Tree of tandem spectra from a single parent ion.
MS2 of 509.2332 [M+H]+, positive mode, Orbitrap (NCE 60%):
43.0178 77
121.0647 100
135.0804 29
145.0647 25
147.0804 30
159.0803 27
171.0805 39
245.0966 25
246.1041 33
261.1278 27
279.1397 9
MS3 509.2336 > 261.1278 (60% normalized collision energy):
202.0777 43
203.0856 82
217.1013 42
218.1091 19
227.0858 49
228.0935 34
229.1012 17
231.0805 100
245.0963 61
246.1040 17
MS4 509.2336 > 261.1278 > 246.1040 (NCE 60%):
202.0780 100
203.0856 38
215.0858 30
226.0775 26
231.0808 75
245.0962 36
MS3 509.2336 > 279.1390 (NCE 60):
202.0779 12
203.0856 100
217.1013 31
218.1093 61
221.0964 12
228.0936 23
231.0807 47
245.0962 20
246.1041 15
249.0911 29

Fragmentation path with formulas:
C27H35F2O7+ -(C11H15FO4)-> C16H20FO3+
1. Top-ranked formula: C27H34F2O7
2. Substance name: difluprednate
3. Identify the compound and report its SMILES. C(=O)(COC(C)=O)C1(OC(=O)CCC)CCC2C3CC(F)C4=CC(=O)C=CC4(C)C3(F)C(O)CC21C
